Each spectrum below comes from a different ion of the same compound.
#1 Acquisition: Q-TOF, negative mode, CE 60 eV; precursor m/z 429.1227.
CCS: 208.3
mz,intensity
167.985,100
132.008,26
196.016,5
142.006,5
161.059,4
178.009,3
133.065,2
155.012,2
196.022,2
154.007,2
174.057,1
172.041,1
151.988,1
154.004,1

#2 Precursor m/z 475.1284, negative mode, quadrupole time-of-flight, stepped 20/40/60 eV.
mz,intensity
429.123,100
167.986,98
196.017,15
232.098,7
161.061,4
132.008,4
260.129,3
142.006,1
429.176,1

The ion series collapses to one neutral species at 430.1300 from 429.1227 as [M-H]-, 430.1302 from 475.1284 as [M+HCOO]-.
Formula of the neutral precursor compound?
C22H23ClN2O5
Exercise: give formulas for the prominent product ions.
from the [M+HCOO]- precursor, 429.123 C22H22ClN2O5-; 232.098 C13H14NO3-; 196.017 C9H7ClNO2-; 167.986 C7H3ClNO2-; 161.061 C10H9O2-
Annotation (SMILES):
CCOc1cc2c(cc1CNC(=O)CCn1c(=O)oc3cc(Cl)ccc31)OC(C)C2
